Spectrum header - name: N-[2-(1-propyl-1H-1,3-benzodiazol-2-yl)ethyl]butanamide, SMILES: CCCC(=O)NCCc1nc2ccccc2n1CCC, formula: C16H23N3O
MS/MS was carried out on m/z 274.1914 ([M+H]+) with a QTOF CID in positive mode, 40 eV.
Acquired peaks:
Peak: 92.050, Intensity: 3; Peak: 133.076, Intensity: 10; Peak: 145.077, Intensity: 100; Peak: 175.124, Intensity: 15; Peak: 187.124, Intensity: 67; Peak: 204.150, Intensity: 5
